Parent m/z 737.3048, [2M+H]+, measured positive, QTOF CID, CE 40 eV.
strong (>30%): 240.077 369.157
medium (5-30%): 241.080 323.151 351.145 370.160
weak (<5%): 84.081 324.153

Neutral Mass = 368.1485
Formula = C19H20N4O4
Diagnostic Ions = 84.081 = tetrahydropyridinium (piperidine type)
Groups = carboxylic acid, amide, benzene ring, piperidine, pyrimidine
Smiles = Cc1nccc(C(=O)Nc2cccc(C(=O)N3CCCCC3C(=O)O)c2)n1
